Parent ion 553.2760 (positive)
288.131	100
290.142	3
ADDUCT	[2M+Na]+
FORMULA	C13H19N3O3
FRAGMENTS	288.131 C13H19N3NaO3+
INSTRUMENT	Bruker timsTOF Pro 2
COLLISION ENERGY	40 eV
CCS	228.6
